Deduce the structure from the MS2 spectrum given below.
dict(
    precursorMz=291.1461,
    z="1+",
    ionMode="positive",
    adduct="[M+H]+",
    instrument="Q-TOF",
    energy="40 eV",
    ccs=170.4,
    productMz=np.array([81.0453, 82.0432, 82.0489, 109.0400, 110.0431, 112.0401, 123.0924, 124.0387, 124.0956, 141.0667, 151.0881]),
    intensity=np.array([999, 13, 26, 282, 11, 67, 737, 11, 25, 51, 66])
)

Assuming [M+H]+, subtracting the adduct gives 291.1461 - 1.0073 = 290.1388 Da for the neutral.
Tolerance 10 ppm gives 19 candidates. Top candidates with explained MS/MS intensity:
C11H19FN4O4 -0.7 ppm, 97%
C14H18N4O3 +3.2 ppm, 97%
C9H19ClN8O +6.2 ppm, 98%
C8H19N8O2P +6.8 ppm, 98%
C11H22N4O3S -8.4 ppm, 98%
Tie-break: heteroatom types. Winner C14H18N4O3 (+3.2 ppm, RDBE 8); runner-up C9H19ClN8O needs more element kinds.
Product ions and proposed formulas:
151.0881 C8H11N2O+, loss of C6H8N2O2
123.0924 C7H11N2+, loss of C7H8N2O3
112.0401 C5H6NO2+, loss of C9H13N3O
109.0400 C5H5N2O+, loss of C9H14N2O2
81.0453 C4H5N2+, loss of C10H14N2O3
Annotated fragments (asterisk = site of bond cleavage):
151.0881 *C(=O)Cc1ccn(C(C)C)n1
123.0924 *Cc1ccn(C(C)C)n1
109.0400 *C(=O)Cc1ccn(*)n1
81.0453 *Cc1ccn(*)n1
Pretty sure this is CC(C)n1ccc(CC(=O)N2CC3C(=O)NC(=O)C3C2)n1 - formula checks out as C14H18N4O3.
